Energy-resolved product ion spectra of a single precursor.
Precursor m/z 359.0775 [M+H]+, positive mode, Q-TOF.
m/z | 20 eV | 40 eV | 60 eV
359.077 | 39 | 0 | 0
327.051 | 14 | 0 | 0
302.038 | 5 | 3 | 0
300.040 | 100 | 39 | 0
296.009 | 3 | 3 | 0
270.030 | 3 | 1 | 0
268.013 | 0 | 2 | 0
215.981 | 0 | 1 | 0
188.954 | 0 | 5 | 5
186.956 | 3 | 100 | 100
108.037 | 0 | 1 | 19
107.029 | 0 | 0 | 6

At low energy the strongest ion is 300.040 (C13H16BrFNO+), but at high energy 186.956 (C7H5BrF+) outgrows it.
Product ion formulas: 327.051 C14H17BrFN2O+, 300.040 C13H16BrFNO+, 186.956 C7H5BrF+, 108.037 C7H5F+
Formula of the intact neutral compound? C15H20BrFN2O2
Proposed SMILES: CNC(=O)C1(COC)CCCN1Cc1c(F)cccc1Br
Structure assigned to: 1-[(2-bromo-6-fluorophenyl)methyl]-2-(methoxymethyl)-N-methylpyrrolidine-2-carboxamide
